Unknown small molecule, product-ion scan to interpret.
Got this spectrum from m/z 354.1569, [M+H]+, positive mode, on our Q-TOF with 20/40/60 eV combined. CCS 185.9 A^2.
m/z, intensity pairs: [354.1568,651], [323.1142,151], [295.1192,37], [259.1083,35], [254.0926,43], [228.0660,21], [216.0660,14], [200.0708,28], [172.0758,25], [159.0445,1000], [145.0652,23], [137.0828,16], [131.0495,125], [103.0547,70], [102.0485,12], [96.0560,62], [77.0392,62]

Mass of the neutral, [M+H]+ basis: 354.1569 - 1.0073 = 353.1496 Da
Got 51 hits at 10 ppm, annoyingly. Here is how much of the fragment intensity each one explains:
C15H20FN5O4 -0.9 ppm, 96%
C18H19N5O3 +2.4 ppm, 100%
C13H20ClN9O +4.8 ppm, 100%
C12H20N9O2P +5.3 ppm, 100%
Fragment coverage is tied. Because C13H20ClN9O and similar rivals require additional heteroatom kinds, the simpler C18H19N5O3 is chosen (+2.4 ppm; RDBE 12).
Here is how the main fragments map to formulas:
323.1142 C17H15N4O3+, loss of methylamine (CH5N)
254.0926 C14H12N3O2+, loss of C4H8N2O
159.0445 C10H7O2+, loss of C8H13N5O
131.0495 C9H7O+, loss of C9H13N5O2
103.0547 C8H7+, loss of C10H13N5O3
96.0560 C4H6N3+, loss of C14H14N2O3
77.0392 C6H5+, loss of C12H15N5O3; phenyl
Record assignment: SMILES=CNC(=O)C1Cn2c(C)nnc2CN1C(=O)c1coc2c(C)cccc12; formula=C18H19N5O3
